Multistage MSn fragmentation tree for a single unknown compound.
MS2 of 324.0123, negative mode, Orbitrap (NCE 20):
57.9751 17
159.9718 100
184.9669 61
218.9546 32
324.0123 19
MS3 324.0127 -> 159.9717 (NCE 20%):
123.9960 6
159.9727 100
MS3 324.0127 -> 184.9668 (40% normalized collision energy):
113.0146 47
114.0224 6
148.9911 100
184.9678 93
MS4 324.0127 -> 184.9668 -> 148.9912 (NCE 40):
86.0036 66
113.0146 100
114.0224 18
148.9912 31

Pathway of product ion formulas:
C14H12Cl2N3S- -(C8H8N2S)-> C6H4Cl2N-
Which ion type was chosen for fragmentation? [M-H]-
Formula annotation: C14H13Cl2N3S
Identify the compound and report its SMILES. S=C(NCCc1ccccn1)Nc1ccc(Cl)c(Cl)c1
